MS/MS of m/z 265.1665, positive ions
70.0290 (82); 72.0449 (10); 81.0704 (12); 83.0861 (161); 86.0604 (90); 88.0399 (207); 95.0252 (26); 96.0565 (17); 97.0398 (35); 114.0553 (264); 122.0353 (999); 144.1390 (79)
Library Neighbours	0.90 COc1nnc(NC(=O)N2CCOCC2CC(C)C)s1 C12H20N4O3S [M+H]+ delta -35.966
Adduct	[M+H]+
Formula	C13H20N4O2
Fragments	122.0353 C5H4N3O+, 114.0553 C5H8NO2+, 88.0399 C3H6NO2+, 86.0604 C4H8NO+, 83.0861 C6H11+
Smiles	CC(C)CC1COCCN1C(=O)Nc1ccnnc1
Name	3-(2-methylpropyl)-N-(pyridazin-4-yl)morpholine-4-carboxamide
Instrument	Bruker timsTOF Pro 2
Collision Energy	40 eV
Ccs	167.5
